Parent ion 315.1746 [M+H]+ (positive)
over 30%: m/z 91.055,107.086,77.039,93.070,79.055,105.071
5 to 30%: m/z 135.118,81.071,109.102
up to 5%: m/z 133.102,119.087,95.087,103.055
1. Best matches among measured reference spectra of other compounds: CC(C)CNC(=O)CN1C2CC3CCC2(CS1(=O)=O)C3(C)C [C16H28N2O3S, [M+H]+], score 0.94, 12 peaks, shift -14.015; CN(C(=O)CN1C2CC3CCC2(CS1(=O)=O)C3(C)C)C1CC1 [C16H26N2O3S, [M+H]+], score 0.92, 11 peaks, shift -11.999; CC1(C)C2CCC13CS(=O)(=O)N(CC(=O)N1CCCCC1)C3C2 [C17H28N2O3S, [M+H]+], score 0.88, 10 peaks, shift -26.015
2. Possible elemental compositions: C8H26N8OS2 (+0.7 ppm), C15H26N2O3S (+2.9 ppm), C15H23FN2O4 (+10.0 ppm); 32 CHNOPSFCl formulas within 10 ppm
3. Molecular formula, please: C15H26N2O3S
4. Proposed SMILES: CCCNC(=O)CN1C2CC3CCC2(CS1(=O)=O)C3(C)C
5. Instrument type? Bruker timsTOF Pro 2
6. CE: 60 eV
7. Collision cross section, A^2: 172.6
